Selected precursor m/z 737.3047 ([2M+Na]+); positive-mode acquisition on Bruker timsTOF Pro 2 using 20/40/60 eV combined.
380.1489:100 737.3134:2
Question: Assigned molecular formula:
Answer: C21H19N5O
Question: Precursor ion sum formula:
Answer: C42H38N10NaO2+
